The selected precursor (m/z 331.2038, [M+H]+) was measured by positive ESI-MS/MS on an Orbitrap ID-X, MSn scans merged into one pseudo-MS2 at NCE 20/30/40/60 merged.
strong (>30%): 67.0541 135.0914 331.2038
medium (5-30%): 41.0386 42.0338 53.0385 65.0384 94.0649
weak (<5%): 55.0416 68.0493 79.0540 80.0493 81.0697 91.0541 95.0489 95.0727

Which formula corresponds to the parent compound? C17H23FN6
Give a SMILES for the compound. Cc1ncnc(N2CCN(Cc3c4c(nn3C)CCC4)CC2)c1F
